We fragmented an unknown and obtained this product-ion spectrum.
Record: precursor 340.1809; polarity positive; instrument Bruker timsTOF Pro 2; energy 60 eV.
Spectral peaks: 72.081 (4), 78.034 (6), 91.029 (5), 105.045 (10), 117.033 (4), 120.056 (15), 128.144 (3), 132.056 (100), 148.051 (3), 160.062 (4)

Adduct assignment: [M+H]+. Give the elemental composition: C15H25N5O2S. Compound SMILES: N(C)(C)CC(CC(C)C)NS(=O)(=O)c1cnc2c(cnn2C)c1.
